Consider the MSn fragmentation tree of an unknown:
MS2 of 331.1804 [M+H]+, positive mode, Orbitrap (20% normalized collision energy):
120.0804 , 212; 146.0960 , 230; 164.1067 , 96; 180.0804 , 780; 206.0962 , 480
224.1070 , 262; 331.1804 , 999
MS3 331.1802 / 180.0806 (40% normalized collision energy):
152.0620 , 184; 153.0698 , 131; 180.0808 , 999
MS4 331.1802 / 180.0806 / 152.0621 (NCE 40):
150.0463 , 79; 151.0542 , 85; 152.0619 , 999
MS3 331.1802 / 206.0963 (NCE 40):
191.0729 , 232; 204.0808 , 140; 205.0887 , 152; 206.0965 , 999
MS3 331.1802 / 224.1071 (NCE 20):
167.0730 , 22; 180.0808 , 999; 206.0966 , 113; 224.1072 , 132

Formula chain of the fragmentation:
C22H23N2O+, minus C9H13NO gives C13H10N+, minus CH2N gives C12H8+
C22H23N2O+, minus C7H11NO gives C15H12N+
C22H23N2O+, minus C7H9N gives C15H14NO+
formula	C22H22N2O
smiles	Cc1ccc(NCC(O)Cn2c3ccccc3c3ccccc32)cc1
